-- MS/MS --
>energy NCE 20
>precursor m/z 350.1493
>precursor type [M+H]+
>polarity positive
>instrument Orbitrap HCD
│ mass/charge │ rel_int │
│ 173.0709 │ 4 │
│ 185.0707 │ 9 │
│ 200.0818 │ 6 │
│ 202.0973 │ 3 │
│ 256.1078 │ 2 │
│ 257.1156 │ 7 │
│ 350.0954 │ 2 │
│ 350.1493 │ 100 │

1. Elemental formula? C20H19N3O3
2. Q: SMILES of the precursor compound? CC(Oc1ccccc1)C(=O)N1CCc2nc3ccccn3c(=O)c2C1
